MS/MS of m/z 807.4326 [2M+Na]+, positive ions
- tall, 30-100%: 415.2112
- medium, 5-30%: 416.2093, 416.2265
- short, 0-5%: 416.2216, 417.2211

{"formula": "C23H28N4O2", "fragments": "415.2112 C23H28N4NaO2+", "instrument": "Bruker timsTOF Pro 2", "collision_energy": "40 eV", "ccs": "280.7"}
